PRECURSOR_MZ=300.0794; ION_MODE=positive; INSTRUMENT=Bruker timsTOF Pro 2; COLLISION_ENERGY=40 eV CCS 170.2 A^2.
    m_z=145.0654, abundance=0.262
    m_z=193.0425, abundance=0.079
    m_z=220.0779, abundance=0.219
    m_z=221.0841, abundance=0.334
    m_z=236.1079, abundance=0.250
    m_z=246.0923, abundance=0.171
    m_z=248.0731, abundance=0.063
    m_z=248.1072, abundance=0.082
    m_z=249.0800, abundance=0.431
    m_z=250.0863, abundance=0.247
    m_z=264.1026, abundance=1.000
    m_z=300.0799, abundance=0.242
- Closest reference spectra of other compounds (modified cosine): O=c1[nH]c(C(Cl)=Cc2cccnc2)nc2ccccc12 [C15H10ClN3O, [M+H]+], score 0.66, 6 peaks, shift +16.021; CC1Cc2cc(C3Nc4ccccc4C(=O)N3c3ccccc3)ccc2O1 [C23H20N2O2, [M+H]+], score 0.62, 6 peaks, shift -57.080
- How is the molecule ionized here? [M+H]+
- Calc. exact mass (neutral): 299.0713
- Which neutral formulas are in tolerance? C17H14ClNO2 (+2.7 ppm), C15H10F5N (-4.1 ppm), C23H9N (-4.6 ppm), C14H18ClNO2S (-8.5 ppm), C12H12ClF2N5 (-9.4 ppm); 47 CHNOPSFCl formulas within 10 ppm
- What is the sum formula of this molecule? C17H14ClNO2
- Fragment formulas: 264.1026 C17H14NO2+; 250.0863 C16H12NO2+; 249.0800 C16H11NO2+; 246.0923 C17H12NO+; 236.1079 C16H14NO+; 221.0841 C15H11NO+; 220.0779 C15H10NO+; 145.0654 C10H9O+
- Identify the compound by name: 4-[2-(1,3-benzoxazol-2-yl)-2-chloroethenyl]-2,6-dimethylphenol
- Give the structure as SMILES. Cc1cc(C=C(Cl)c2nc3ccccc3o2)cc(C)c1O
